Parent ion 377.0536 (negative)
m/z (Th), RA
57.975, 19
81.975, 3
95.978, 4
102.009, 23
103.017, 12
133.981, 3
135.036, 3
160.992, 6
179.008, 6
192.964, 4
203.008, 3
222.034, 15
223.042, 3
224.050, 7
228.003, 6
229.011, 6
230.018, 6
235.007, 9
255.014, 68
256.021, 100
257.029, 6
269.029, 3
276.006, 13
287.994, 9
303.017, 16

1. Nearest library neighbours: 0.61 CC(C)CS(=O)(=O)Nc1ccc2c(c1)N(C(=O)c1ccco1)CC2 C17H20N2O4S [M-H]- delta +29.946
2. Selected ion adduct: [M-H]-
3. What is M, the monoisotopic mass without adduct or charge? 378.0620
4. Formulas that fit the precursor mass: C9H17F6N2O3PS (+1.9 ppm), C10H20ClFN4O4S2 (+2.7 ppm), C16H15FN4O2S2 (-3.1 ppm), C10H15ClN8O4S (-4.4 ppm), C11H18F3N2O5PS (-4.6 ppm); 92 CHNOPSFCl formulas within 5 ppm
5. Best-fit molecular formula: C16H15FN4O2S2
6. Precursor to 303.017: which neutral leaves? C3H6O2
7. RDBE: 11
8. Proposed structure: CCOC(=O)c1sc2nc(SC)nc(Nc3ccc(F)cc3)c2c1N
9. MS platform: Orbitrap ID-X
10. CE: NCE 60
